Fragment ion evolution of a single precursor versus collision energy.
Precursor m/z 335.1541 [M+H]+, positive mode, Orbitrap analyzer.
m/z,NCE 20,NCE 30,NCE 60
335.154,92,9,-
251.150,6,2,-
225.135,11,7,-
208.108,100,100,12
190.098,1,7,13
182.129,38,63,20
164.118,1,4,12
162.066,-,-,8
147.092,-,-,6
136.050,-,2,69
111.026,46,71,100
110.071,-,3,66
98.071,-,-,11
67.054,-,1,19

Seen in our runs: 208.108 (C10H14N3O2+) tops the low-energy scan, 111.026 (C6H7S+) tops the high-energy scan.
Q: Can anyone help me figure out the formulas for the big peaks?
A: 225.135 C10H17N4O2+; 208.108 C10H14N3O2+; 190.098 C10H12N3O+; 182.129 C9H16N3O+; 164.118 C9H14N3+; 136.050 C6H6N3O+; 111.026 C6H7S+; 110.071 C5H8N3+
Q: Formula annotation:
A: C16H22N4O2S
Q: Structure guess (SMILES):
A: CC(NC(=O)Nc1cc(C2CCCOC2)nn1C)c1cccs1
